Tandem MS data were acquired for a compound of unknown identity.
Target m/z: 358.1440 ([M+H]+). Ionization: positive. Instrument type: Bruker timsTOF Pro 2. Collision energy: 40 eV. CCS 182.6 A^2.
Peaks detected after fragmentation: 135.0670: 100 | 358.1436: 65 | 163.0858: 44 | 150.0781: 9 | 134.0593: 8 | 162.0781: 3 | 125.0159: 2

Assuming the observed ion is [M+H]+, M is 358.1440 - 1.0073 = 357.1367 Da.
Mass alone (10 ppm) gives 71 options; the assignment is C18H20ClN5O, error +3.0 ppm, RDBE 11.
Given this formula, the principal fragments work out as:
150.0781 C6H8N5+, loss of C12H13ClO
135.0670 C6H7N4+, loss of C12H14ClNO
Parts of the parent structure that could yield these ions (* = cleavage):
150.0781 *Nc1ccc2nnc(C)n2n1
135.0670 *c1ccc2nnc(C)n2n1
Best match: N(CC1(c2cccc(Cl)c2)CCOCC1)c1ccc2nnc(C)n2n1 [C18H20ClN5O]
